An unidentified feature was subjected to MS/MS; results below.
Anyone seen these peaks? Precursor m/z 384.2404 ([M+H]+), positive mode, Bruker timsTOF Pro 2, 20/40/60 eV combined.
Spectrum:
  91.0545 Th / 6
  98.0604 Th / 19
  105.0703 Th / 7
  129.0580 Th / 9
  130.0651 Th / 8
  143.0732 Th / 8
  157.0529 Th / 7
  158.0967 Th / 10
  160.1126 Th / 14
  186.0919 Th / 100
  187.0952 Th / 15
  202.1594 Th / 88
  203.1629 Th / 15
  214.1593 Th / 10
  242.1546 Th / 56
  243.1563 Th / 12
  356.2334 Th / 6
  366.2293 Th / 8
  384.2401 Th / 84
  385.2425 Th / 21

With [M+H]+ as the ion type, we get M = 384.2404 - 1.0073 = 383.2331.
Note: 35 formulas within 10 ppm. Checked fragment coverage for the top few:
C12H31FN9O2P +2.3 ppm, 84%
C21H29N5O2 +2.6 ppm, 88%
C16H30ClN9 +4.8 ppm, 79%
Consensus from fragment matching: C21H29N5O2 (+2.6 ppm error, RDBE 10).
Here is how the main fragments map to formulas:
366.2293 C21H28N5O+, loss of water (H2O)
98.0604 C5H8NO+, loss of C16H22N4O
The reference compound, CCCc1c(C(=O)NC2CCN(C)C2=O)nnn1-c1ccc(C(C)(C)C)cc1, has the formula C21H29N5O2.
